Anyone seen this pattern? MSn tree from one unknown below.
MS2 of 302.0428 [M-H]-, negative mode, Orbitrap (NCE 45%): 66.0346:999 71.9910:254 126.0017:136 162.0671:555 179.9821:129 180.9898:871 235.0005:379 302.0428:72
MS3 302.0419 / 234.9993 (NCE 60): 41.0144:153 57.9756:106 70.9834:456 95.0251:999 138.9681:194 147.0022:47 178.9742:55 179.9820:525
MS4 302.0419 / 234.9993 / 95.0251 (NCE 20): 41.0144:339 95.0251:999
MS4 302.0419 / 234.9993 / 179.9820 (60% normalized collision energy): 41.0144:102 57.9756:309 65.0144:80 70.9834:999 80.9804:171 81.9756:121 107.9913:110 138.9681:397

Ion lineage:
C14H12N3OS2-, minus C4H5N gives C10H7N2OS2-, minus C3H3O gives C7H4N2S2-
- Which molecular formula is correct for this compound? C14H13N3OS2
- Structure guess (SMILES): O=C(CCn1cccc1)Nc1nc(-c2cccs2)cs1
